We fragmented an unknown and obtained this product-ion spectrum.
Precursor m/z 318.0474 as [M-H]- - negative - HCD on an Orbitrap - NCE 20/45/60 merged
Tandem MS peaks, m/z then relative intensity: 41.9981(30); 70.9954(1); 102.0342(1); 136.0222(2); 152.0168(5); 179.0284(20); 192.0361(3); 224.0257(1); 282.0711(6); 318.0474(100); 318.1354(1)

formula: C15H14ClN3OS
smiles: c1(NCc2nc3sc(C)c(C)c3c(=O)[nH]2)ccccc1Cl
